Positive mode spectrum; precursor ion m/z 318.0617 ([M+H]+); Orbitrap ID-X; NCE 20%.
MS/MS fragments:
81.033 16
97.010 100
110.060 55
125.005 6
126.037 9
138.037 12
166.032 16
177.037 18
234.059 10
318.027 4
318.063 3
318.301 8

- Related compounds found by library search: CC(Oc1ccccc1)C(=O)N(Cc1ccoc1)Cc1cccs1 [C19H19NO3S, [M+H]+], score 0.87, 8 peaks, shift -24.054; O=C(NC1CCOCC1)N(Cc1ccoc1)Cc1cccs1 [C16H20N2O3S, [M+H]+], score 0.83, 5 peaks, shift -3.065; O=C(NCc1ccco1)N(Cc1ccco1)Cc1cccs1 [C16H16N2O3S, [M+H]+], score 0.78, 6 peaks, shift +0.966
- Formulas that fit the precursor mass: C16H15NO2S2 (0.0 ppm), C8H17ClN3O6P (+0.2 ppm), C10H21Cl2N3S2 (-3.1 ppm), C10H13Cl2N7O (-4.5 ppm); 35 CHNOPSFCl formulas within 5 ppm
- Formula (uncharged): C16H15NO2S2
- Which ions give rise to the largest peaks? 177.037 C10H9OS+; 166.032 C8H8NOS+; 110.060 C6H8NO+; 97.010 C5H5S+; 81.033 C5H5O+
- What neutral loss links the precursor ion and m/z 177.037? C6H7NOS
- Annotation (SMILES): O=C(Cc1cccs1)N(Cc1ccoc1)Cc1cccs1
